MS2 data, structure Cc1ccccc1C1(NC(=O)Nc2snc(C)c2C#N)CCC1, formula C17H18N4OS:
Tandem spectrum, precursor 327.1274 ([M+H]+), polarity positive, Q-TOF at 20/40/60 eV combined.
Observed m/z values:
MZ:
91.0554; 99.0023; 105.0711; 113.0177; 115.0553; 117.0709; 130.0784; 140.0286; 145.1022; 183.0343; 327.1285
INTENSITY:
0.04; 0.09; 0.04; 0.04; 0.09; 0.17; 0.02; 1.00; 0.13; 0.25; 0.06
assignment:
C7H7+; -; C8H9+; C4H5N2S+; C9H7+; C9H9+; C10H10+; C5H6N3S+; C11H13+; C6H7N4OS+; C17H19N4OS+
Ion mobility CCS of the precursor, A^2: 174.1
